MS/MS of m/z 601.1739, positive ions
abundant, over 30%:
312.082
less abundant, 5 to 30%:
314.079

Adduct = [2M+Na]+
Formula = C11H19N3O2S2
Precursor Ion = C22H38N6NaO4S4+
Instrument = Bruker timsTOF Pro 2
Collision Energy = 20 eV
Ccs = 236.4
